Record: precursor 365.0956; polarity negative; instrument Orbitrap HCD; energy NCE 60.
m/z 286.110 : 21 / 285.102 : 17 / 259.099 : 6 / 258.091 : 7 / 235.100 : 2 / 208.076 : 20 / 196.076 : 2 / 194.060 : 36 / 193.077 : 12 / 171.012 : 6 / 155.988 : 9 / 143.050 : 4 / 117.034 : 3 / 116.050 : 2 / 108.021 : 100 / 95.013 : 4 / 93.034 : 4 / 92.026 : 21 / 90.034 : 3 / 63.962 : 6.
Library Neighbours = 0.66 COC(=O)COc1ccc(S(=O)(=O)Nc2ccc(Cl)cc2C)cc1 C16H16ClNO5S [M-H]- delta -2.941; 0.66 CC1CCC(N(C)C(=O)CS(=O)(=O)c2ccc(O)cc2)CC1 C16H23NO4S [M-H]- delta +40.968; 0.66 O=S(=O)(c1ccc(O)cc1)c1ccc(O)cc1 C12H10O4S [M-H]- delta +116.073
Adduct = [M-H]-
Formula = C20H18N2O3S
Smiles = COc1ccc(S(=O)(=O)Nc2ccccc2C=Cc2ccncc2)cc1
